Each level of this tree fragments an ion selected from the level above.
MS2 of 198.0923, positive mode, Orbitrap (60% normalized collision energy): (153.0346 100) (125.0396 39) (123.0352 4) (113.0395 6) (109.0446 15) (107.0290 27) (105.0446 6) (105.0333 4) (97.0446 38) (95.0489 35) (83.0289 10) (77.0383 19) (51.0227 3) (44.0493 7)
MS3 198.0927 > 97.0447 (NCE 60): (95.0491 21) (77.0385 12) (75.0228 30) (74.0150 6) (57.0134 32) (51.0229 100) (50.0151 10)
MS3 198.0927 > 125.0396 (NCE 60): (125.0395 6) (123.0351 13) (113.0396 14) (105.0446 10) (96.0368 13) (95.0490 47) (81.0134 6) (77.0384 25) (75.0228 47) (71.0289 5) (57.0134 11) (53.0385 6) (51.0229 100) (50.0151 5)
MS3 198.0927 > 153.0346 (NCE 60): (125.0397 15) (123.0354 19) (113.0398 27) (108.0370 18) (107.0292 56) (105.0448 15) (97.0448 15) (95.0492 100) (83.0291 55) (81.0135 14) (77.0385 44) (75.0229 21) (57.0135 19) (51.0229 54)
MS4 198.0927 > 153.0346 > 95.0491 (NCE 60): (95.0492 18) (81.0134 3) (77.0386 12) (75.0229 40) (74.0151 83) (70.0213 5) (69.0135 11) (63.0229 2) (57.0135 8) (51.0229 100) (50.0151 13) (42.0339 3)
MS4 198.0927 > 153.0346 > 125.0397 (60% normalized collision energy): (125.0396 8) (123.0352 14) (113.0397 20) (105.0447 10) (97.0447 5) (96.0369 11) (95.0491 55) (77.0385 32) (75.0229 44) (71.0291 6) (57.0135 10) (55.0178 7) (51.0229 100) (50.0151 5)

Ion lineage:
C10H13FNO2+ -(C4H7NO2)-> C6H6F+
C10H13FNO2+ -(C3H7NO)-> C7H6FO+
C10H13FNO2+ -(C2H7N)-> C8H6FO2+ -(CO)-> C7H6FO+
Adduct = [M+H]+
Formula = C10H12FNO2
Smiles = CN(C)Cc1cc(C(=O)O)ccc1F
